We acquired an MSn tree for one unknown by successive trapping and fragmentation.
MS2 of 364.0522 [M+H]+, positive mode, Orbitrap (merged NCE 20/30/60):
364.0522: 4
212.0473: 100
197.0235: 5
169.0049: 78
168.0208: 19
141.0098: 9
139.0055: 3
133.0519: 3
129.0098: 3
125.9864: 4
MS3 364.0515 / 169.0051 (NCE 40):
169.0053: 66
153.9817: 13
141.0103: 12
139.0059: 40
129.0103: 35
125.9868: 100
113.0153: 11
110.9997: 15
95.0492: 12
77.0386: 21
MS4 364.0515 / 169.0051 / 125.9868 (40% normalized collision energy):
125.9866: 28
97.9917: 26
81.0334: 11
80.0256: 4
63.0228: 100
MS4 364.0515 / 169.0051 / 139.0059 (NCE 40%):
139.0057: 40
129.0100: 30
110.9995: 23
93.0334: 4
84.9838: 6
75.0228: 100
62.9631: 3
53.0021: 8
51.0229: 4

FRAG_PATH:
C16H15ClN3O3S+, minus C8H9N3OS gives C8H6ClO2+, minus C2H3O gives C6H3ClO+
1. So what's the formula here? C16H14ClN3O3S
2. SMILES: COc1cc(Cl)ccc1C(=O)NCCn1cnc2ccsc2c1=O
